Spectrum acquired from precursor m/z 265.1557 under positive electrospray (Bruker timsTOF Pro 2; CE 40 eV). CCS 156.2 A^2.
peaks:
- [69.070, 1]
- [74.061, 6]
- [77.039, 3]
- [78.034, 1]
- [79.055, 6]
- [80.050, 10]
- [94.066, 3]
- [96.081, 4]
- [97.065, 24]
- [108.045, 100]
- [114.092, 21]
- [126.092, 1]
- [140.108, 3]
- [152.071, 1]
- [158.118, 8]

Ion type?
[M+H]+
Formula:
C14H20N2O3
Compound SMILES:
Cc1cc[nH]c1C(=O)N1CCOC2(CCCOC2)C1
